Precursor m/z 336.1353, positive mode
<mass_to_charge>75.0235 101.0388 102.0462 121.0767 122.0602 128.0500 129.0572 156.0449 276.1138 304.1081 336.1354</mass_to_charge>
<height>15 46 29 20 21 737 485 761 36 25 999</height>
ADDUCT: [M+H]+
NEUTRAL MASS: 335.1270
FORMULA: C19H17N3O3
RDBE: 13
NAME: methyl N-methyl-N-[4-(quinoline-5-amido)phenyl]carbamate
SMILES: COC(=O)N(C)c1ccc(NC(=O)c2cccc3ncccc23)cc1
INSTRUMENT: Bruker timsTOF Pro 2
COLLISION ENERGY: 20/40/60 eV combined
CCS: 186.1
